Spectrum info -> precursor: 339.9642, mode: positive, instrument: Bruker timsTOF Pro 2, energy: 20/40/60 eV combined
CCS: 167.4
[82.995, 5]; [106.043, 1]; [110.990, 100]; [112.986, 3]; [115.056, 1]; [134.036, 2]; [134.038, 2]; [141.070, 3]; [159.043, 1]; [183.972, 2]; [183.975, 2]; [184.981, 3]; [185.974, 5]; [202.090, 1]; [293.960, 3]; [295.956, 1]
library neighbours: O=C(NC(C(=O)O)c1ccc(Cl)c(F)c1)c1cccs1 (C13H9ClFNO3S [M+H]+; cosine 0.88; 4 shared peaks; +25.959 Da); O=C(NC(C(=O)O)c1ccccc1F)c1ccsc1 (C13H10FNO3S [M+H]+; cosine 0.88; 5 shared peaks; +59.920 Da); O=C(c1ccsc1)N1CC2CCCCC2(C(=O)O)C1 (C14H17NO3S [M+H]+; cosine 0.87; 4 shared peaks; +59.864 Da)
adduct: [M+H]+
formula: C13H10BrNO3S
precursor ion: C13H11BrNO3S+
smiles: O=C(NC(C(=O)O)c1ccc(Br)cc1)c1ccsc1
